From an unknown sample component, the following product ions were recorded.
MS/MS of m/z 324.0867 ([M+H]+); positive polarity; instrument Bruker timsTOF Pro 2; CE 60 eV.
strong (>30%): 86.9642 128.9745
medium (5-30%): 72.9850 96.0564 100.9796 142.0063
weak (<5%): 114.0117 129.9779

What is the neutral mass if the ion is [M+H]+? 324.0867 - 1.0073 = 323.0794 Da.
Taking C13H14ClN5O3 from the 71 candidates at 10 ppm (+2.8 ppm error, RDBE 9).
Breaking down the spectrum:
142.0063 C6H5ClNO+, loss of C7H10N4O2
128.9745 C5H2ClO2+, loss of C8H13N5O
100.9796 C4H2ClO+, loss of C9H13N5O2
96.0564 C4H6N3+, loss of C9H9ClN2O3
72.9850 C3H2Cl+, loss of C10H13N5O3
With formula C13H14ClN5O3, the structure that explains the spectrum is CNC(=O)C1Cn2c(C)nnc2CN1C(=O)c1ccoc1Cl.
Spatial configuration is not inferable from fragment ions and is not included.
